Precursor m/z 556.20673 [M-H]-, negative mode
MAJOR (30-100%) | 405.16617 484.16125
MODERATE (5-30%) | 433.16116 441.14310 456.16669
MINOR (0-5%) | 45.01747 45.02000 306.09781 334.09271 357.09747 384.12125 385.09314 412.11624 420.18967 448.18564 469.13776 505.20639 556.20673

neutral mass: 557.2153
formula: C26H32ClN7O5
smiles: CNC(=O)COc1cc2cc(Nc3nc(N4CCC(C(=O)N(C)C)CC4)ncc3Cl)cc(OC)c2n(C)c1=O
instrument: Orbitrap ID-X
collision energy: NCE 45%
